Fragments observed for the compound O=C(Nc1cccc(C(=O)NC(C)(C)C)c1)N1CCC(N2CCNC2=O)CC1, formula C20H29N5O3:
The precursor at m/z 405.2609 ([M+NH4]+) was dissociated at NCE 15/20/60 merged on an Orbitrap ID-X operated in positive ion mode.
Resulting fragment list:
STRONG (above 30% of base peak): 87.055 [C3H7N2O+], 125.071 [C6H9N2O+], 168.077 [C7H10N3O2+], 196.108 [C9H14N3O2+], 388.234 [C20H30N5O3+] | MEDIUM (5-30%): 67.054 [C5H7+], 84.081 [C5H10N+], 146.024 [C8H4NO2+], 153.102 [C8H13N2O+], 170.129 [C8H16N3O+], 332.172 [C16H22N5O3+] | WEAK (below 5%): 82.065 [C5H8N+]
